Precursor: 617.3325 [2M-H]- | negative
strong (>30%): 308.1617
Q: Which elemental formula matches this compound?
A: C15H23N3O4
Q: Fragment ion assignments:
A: 308.1617 C15H22N3O4-
Q: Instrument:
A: Bruker timsTOF Pro 2
Q: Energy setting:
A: 20 eV
Q: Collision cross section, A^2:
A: 254.1
